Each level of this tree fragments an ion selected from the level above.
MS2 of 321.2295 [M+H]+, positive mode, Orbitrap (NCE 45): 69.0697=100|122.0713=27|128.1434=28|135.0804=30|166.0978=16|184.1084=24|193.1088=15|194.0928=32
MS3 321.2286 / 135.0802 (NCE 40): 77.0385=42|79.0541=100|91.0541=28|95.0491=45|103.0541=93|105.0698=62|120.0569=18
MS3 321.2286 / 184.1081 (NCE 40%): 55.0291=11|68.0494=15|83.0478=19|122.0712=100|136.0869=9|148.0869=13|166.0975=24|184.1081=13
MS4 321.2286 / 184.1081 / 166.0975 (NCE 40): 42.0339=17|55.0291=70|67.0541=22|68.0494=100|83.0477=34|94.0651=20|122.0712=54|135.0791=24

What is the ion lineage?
C17H29N4O2+, minus C8H18N4O gives C9H11O+
Formula	C17H28N4O2
Smiles	C1COCCC1c1n[nH]c(CC(=O)NCCCC2CCCC2)n1
